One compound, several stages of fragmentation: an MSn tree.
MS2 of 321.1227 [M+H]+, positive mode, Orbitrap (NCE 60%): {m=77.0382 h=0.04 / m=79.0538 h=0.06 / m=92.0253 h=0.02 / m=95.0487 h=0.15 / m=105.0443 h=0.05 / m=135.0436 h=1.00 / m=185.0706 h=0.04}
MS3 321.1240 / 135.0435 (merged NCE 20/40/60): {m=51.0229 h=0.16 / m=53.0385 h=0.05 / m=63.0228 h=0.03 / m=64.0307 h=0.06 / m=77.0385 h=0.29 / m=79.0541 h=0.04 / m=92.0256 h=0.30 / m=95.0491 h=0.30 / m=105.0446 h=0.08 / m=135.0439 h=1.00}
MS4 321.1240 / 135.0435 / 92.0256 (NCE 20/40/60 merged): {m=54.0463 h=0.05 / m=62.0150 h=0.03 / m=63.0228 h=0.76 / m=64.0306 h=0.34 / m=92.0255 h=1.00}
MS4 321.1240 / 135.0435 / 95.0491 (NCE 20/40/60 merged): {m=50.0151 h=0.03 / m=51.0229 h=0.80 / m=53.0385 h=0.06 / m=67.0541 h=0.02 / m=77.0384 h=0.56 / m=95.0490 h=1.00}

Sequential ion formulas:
C19H17N2O3+, minus C11H10N2O gives C8H7O2+, minus C2H3O gives C6H4O+
C19H17N2O3+, minus C11H10N2O gives C8H7O2+, minus C2O gives C6H7O+
- What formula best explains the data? C19H16N2O3
- Class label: Isoquinolines and derivatives / Isoquinolones and derivatives
- Please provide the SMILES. COc1ccccc1C(=O)N1CCn2c1cc1ccccc1c2=O
